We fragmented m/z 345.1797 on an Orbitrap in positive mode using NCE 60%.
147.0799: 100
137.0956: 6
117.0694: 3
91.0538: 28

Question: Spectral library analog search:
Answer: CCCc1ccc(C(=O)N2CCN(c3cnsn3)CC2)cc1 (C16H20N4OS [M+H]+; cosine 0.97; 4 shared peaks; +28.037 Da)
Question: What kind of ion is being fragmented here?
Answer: [M+H]+
Question: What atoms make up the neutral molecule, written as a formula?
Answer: C19H24N2O4
Question: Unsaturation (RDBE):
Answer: 9
Question: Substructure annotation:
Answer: amide, imide, benzene ring, piperidine, morpholine
Question: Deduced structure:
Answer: CCCc1ccc(C(=O)N2CCC(N3C(=O)COCC3=O)CC2)cc1
Question: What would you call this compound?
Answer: 4-[1-(4-propylbenzoyl)piperidin-4-yl]morpholine-3,5-dione
